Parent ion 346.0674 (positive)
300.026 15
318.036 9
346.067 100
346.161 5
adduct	[M+H]+
neutral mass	345.0606
formula	C16H15N3O2S2
fragments	318.036 C14H12N3O2S2+; 300.026 C14H10N3OS2+
neutral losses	C2H4 (ethylene) to 318.036, C2H6O (ethanol) to 300.026
smiles	CCOC(=O)c1sc2nc(SC)nc(-c3ccccc3)c2c1N
instrument	Orbitrap ID-X
collision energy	20% (normalized)
